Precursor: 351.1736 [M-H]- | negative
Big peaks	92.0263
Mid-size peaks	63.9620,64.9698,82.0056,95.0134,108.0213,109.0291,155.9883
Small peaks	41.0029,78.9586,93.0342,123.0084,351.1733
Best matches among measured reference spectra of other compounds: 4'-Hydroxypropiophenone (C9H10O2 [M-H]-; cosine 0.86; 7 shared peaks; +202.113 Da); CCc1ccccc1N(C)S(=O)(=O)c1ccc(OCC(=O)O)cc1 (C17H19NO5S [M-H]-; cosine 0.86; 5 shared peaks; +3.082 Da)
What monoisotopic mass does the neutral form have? 352.1821
Possible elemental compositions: C18H28N2O3S (-3.4 ppm), C16H22F2N6O (-4.1 ppm), C14H24N8OS (+4.3 ppm), C8H24ClF3N10 (-4.9 ppm); 23 CHNOPSFCl formulas within 5 ppm
Elemental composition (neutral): C18H28N2O3S
Annotation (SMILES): CC1CCN(CCC2CCCN2S(=O)(=O)c2cccc(O)c2)CC1
Which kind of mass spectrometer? Orbitrap ID-X
Collision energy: NCE 60%
